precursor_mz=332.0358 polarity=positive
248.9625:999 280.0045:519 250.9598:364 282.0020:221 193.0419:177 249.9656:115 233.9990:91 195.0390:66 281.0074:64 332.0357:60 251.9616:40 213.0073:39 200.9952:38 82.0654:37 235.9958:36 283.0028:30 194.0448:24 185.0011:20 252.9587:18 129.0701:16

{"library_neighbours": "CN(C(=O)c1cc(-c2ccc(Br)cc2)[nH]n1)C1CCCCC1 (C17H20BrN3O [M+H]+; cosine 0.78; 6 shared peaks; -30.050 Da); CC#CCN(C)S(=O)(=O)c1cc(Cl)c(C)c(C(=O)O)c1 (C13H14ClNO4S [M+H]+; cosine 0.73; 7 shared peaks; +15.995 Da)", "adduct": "[M+H]+", "candidate_formulas": "C9H10ClF4N5S (+1.1 ppm), C13H14ClNO5S (+1.2 ppm), C15H5N7OS (+2.7 ppm), C8H9ClF3N5O4 (-3.0 ppm), C11H5N7O6 (-4.9 ppm); 95 CHNOPSFCl formulas within 10 ppm", "formula": "C13H14ClNO5S", "precursor_ion": "C13H15ClNO5S+", "fragments": "280.0045 C9H11ClNO5S+, 248.9625 C8H6ClO5S+, 233.9990 C8H9ClNO3S+, 82.0654 C5H8N+", "smiles": "CC#CCN(C)S(=O)(=O)c1ccc(OCC(=O)O)c(Cl)c1", "instrument": "Bruker timsTOF Pro 2", "collision_energy": "20 eV", "ccs": "172.0"}
